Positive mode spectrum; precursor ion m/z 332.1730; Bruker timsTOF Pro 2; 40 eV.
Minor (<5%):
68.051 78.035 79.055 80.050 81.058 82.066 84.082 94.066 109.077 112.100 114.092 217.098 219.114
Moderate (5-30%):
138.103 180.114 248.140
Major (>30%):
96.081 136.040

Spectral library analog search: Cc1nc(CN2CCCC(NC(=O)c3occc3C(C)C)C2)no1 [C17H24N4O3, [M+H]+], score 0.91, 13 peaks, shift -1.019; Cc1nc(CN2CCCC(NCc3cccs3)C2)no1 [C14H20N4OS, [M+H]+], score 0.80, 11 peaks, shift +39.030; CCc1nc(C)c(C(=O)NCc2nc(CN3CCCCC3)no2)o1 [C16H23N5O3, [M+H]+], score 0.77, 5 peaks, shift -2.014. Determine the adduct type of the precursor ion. [M+H]+. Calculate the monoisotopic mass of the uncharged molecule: 331.1644. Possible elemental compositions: C16H21N5O3 (+3.9 ppm), C12H27ClFN3O4 (-5.1 ppm), C9H26FN7OS2 (+9.9 ppm); 36 CHNOPSFCl formulas within 10 ppm. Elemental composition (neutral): C16H21N5O3. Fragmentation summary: 248.140 C13H18N3O2+, 219.114 C12H15N2O2+, 180.114 C9H14N3O+, 138.103 C7H12N3+, 136.040 C7H6NO2+, 96.081 C6H10N+, 78.035 C5H4N+. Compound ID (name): 2-methoxy-N-{1-[(5-methyl-1,2,4-oxadiazol-3-yl)methyl]piperidin-3-yl}pyridine-3-carboxamide. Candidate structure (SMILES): COc1ncccc1C(=O)NC1CCCN(Cc2noc(C)n2)C1.
